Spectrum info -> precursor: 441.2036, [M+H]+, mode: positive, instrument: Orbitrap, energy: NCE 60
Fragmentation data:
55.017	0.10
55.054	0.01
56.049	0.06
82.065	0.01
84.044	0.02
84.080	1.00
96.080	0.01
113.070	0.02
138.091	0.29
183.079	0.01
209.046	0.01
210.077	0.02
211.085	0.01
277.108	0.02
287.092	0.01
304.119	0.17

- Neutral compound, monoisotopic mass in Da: 440.1961
- What's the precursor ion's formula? C25H25N6O2+
- Product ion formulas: 304.119 C17H14N5O+, 138.091 C8H12NO+, 84.080 C5H10N+, 56.049 C3H6N+, 55.017 C3H3O+
- Fragment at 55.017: C3H3O+
- Characteristic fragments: 84.080 = tetrahydropyridinium (piperidine type)
- Which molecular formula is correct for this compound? C25H24N6O2
- Which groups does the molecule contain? amide, aniline nitrogen, benzene ring, piperidine, pyrazole, pyrimidine
- Identify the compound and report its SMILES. C=CC(=O)N1CCCC(n2nc(-c3ccc(Oc4ccccc4)cc3)c3c(N)ncnc32)C1
- Exam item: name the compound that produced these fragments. Ibrutinib
